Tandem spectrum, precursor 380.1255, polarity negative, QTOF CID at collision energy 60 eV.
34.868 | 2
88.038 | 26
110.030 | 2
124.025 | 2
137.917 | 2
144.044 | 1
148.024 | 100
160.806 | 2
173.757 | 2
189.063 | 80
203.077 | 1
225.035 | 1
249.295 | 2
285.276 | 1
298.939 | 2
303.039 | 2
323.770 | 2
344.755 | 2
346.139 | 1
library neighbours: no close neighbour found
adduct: [M-H]-
neutral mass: 381.1334
formula: C15H22F3N3O3S
fragments: 189.063 C8H8F3N2-
groups: sulfonamide, imidazole, trifluoromethyl
smiles: O1CCCCC1CS(=O)(=O)NCC1CCc2nc(C(F)(F)F)cn2C1
